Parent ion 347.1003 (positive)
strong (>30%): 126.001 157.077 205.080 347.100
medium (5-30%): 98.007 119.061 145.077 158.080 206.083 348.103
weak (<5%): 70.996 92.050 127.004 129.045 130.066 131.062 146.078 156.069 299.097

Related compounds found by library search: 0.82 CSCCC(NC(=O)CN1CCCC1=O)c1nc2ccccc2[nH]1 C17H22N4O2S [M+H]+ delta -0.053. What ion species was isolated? [M+H]+. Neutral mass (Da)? 346.0922. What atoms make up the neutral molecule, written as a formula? C16H18N4OS2. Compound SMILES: CSCCC(NC(=O)c1scnc1C)c1nc2ccccc2[nH]1. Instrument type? Bruker timsTOF Pro 2. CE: stepped 20/40/60 eV. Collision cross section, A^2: 184.0.
